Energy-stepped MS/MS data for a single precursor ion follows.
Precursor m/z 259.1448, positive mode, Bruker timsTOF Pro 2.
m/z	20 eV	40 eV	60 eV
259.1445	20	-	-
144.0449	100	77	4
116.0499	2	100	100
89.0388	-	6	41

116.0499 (C8H6N+) becomes the base peak at high energy, while 144.0449 (C9H6NO+) holds that role at low energy.
ADDUCT: [M+H]+
FRAGMENTS: 144.0449 C9H6NO+; 116.0499 C8H6N+
FORMULA: C15H18N2O2
SMILES: CC1OCCN(C(=O)c2cccc3[nH]ccc23)C1C
NAME: 4-(2,3-dimethylmorpholine-4-carbonyl)-1H-indole
